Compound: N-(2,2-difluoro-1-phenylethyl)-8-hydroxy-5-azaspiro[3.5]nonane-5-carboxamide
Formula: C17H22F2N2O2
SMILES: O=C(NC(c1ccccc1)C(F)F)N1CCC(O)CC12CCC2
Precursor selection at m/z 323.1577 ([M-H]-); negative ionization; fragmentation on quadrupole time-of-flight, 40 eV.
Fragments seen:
S (30-100%): 162.0365 [C9H5FNO-] 116.0507 [C8H6N-]
M (5-30%): 303.1509 [C17H20FN2O2-] 211.0877 [C13H11N2O-] 160.0410 159.0567 [C9H7N2O-] 158.0492 [C6H7FN2O2-] 142.0292 [C9H4NO-] 136.0565 [C8H7FN-] 117.0350 [C8H5O-]
W (0-5%): 169.0774 [C11H9N2-] 120.0823 [C8H10N-] 104.0507 [C7H6N-]
Ion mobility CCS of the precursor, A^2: 174.3
